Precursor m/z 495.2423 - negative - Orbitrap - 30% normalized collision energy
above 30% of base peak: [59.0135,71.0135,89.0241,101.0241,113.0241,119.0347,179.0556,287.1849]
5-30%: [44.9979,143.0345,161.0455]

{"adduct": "[M+HCOO]-", "formula": "C21H38O10", "class": "Prenol lipids / Terpene glycosides", "np_class": "Terpenoids / Sesquiterpenoids / Eudesmane sesquiterpenoids", "smiles": "OC1C(CO)OC(OC2C(C(C)(C)O)CCC3(CO)C(O)CCC(C)(O)C23)C(O)C1O", "name": "Dictamnoside D"}
